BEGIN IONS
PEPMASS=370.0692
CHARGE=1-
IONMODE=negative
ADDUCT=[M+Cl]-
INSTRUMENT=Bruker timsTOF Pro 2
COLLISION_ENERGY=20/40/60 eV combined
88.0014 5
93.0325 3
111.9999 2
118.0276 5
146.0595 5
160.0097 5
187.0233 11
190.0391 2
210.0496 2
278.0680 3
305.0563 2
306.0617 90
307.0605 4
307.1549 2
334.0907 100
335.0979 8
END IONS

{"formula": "C15H12F3N5O", "smiles": "FC(F)(F)c1nnc2ccc(NC3CCOc4ccccc43)nn12"}
